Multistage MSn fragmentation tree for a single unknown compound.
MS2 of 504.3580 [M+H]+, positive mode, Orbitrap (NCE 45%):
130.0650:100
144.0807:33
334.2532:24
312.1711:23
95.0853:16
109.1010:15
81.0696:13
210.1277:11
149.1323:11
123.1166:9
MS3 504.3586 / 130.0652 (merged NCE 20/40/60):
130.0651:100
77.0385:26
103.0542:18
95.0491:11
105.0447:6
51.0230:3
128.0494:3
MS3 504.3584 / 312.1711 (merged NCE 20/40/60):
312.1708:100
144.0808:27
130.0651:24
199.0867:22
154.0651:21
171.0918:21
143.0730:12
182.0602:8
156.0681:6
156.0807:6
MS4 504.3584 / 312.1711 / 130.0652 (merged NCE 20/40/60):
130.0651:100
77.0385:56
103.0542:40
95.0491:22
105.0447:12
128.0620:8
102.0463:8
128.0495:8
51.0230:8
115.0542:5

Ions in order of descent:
C32H46N3O2+, minus C23H38N2O2 gives C9H8N+
C32H46N3O2+, minus C14H24 gives C18H22N3O2+, minus C9H14N2O2 gives C9H8N+
From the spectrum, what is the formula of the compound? C32H45N3O2
Which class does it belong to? Pyrroloindoles
Output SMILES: CC(C)CC1NC(=O)C2CC34CC5C6(C)CCCC(C)(C)C6CCC5(C)N(c5ccccc53)C4N2C1=O
